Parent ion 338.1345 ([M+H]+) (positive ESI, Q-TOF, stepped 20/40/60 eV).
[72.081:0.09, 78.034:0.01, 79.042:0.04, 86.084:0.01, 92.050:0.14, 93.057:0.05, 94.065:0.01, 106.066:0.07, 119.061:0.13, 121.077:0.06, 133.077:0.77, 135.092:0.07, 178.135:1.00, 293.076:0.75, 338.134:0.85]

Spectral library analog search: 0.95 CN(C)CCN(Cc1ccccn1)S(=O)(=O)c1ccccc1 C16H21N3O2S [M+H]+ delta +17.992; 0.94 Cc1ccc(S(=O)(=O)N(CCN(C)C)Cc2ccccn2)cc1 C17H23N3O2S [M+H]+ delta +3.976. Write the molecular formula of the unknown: C16H20FN3O2S. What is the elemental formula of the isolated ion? C16H21FN3O2S+. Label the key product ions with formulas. 293.076 C14H14FN2O2S+; 92.050 C6H6N+; 72.081 C4H10N+. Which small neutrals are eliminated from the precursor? C2H7N (dimethylamine or ethylamine) to 293.076. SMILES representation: CN(C)CCN(Cc1ccccn1)S(=O)(=O)c1cccc(F)c1.
